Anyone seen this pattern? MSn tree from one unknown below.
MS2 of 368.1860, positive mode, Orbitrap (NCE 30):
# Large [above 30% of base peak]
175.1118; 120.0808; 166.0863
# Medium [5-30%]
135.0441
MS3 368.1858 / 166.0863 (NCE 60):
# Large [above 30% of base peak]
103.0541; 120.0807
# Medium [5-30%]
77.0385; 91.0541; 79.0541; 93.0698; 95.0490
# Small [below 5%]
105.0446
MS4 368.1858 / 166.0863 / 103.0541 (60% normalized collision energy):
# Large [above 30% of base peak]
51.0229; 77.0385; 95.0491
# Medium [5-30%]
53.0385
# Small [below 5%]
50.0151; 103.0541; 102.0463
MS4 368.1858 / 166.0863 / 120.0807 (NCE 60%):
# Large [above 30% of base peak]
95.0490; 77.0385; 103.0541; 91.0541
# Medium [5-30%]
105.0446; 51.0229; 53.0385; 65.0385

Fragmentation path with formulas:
C22H26NO4+, minus C13H14O2 gives C9H12NO2+, minus CH5NO2 gives C8H7+
C22H26NO4+, minus C13H14O2 gives C9H12NO2+, minus CH2O2 gives C8H10N+
Q: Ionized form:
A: [M+H]+
Q: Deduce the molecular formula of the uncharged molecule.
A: C22H25NO4
Q: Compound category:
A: Organic acids and derivatives > Carboxylic acids and derivatives
Q: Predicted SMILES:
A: CC1(C)CCc2cc(CC(=O)NC(Cc3ccccc3)C(=O)O)ccc2O1
